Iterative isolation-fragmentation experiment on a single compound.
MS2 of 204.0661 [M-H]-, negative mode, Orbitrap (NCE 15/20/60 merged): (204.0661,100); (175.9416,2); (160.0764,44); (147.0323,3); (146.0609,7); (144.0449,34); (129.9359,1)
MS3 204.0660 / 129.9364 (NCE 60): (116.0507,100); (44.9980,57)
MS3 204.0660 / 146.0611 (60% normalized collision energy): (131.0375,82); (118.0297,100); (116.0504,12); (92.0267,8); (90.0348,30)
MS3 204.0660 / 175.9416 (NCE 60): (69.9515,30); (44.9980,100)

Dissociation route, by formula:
C11H10NO3-, minus C2H2O2 gives C9H8NO-
1. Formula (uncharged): C11H11NO3
2. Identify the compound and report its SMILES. c1c(OC)ccc2c1ccn2CC(=O)O
